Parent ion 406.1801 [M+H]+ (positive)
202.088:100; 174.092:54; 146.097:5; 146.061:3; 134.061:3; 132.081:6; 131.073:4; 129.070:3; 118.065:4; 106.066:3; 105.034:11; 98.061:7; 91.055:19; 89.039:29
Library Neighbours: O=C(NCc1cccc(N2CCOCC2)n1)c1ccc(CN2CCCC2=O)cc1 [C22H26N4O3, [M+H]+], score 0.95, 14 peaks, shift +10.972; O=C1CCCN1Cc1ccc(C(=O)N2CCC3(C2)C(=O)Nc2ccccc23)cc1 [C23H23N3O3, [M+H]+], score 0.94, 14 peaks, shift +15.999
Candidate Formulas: C20H27N3O4S (+1.5 ppm), C23H26F3NS (-2.4 ppm), C17H31N3O4S2 (-6.8 ppm), C17H29ClFN5OS (-9.2 ppm); 113 CHNOPSFCl formulas within 10 ppm
Formula: C20H27N3O4S
Groups: amide, lactam, sulfonamide, benzene ring, piperidine
Smiles: O=C1CCCN1Cc1ccc(C(=O)N2CCCC(N3CCCS3(=O)=O)C2)cc1
Instrument: Bruker timsTOF Pro 2
Collision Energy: 60 eV
Ccs: 188.1
